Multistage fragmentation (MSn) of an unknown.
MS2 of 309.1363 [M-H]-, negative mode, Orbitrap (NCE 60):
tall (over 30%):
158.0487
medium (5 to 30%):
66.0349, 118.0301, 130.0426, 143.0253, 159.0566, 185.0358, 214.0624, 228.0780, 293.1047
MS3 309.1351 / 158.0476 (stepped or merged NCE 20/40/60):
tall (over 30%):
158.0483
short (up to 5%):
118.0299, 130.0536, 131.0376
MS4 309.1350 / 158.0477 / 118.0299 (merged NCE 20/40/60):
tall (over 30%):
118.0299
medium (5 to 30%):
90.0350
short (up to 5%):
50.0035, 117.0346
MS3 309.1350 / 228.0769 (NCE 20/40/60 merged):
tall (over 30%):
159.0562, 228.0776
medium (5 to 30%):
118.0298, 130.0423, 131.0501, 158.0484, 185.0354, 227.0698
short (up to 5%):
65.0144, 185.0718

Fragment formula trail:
C17H17N4O2-, minus C8H11N2O gives C9H6N2O-, minus C2H2N gives C7H4NO-
C17H17N4O2-, minus C5H7N gives C12H10N3O2-
1. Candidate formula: C17H18N4O2
2. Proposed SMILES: COc1ccc(-c2[nH]ncc2C(=O)NCCn2cccc2)cc1
